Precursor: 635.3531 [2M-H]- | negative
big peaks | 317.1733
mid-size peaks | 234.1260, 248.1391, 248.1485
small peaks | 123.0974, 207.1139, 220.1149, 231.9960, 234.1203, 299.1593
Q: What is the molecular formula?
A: C15H22N6O2
Q: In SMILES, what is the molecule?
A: c1c(C(C)(C)C)n[nH]c1C(=O)N1CCC(O)(Cn2ccnn2)C1
Q: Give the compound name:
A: 1-(3-tert-butyl-1H-pyrazole-5-carbonyl)-3-[(1H-1,2,3-triazol-1-yl)methyl]pyrrolidin-3-ol
Q: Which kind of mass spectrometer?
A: Bruker timsTOF Pro 2
Q: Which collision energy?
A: 40 eV
Q: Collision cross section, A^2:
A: 247.6
